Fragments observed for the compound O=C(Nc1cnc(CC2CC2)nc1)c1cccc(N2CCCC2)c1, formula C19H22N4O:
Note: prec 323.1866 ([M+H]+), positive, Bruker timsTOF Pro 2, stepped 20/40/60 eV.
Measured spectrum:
strong (>30%): 146.097 323.188
medium (5-30%): 104.050 118.065 131.073 174.092 176.083
weak (<5%): 77.039 91.055 117.058 130.066 144.081 151.087 242.130
